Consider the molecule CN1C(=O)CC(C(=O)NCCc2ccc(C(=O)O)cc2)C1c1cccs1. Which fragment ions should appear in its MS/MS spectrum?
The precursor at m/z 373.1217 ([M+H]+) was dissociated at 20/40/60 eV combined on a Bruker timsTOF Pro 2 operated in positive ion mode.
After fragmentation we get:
103.054 345 = C8H7+
123.027 427 = C7H7S+
126.037 142 = C6H8NS+
131.050 1000 = C9H7O+
180.048 132 = C9H10NOS+
182.064 258 = C9H12NOS+
208.043 289 = C10H10NO2S+
355.112 979 = C19H19N2O3S+
CCS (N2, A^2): 179.4
